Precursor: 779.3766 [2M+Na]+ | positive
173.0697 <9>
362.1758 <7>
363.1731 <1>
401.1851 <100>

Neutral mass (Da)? 378.1943
What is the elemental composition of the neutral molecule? C23H26N2O3
Composition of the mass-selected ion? C46H52N4NaO6+
Exercise: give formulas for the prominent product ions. 362.1758 C23H24NO3+, 173.0697 C8H10N2NaO+
Q: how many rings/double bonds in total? 12
Structure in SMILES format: CC(C)c1ccc2c(c1)C1(CCO2)CC1C(=O)NCc1cccc(C(N)=O)c1
MS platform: Bruker timsTOF Pro 2
Collision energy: 60 eV
Collision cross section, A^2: 270.2
